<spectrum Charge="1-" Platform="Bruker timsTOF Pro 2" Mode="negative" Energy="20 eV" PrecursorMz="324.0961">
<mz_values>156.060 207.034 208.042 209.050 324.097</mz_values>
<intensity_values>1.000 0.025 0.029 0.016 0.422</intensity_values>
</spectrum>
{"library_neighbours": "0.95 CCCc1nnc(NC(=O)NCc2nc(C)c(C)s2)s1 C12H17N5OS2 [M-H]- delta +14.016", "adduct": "[M-H]-", "formula": "C13H19N5OS2", "groups": "urea; thiazole", "smiles": "CCc1cnc(CNC(=O)Nc2nnc(C(C)(C)C)s2)s1"}
